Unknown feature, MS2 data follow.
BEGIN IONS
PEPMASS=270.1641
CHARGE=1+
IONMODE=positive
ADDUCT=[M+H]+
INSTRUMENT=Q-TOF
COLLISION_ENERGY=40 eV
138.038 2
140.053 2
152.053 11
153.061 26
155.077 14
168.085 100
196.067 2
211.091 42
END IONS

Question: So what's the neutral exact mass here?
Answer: 269.1562
Question: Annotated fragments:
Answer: 211.091 C10H15N2OS+; 168.085 C9H14NS+; 155.077 C8H13NS+; 153.061 C8H11NS+; 152.053 C8H10NS+
Question: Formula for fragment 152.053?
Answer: C8H10NS+
Question: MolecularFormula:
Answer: C13H23N3OS
Question: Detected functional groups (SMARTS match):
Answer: urea, thiazole
Question: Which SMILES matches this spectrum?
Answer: CCN(C)C(=O)NCCc1nc(C(C)(C)C)cs1
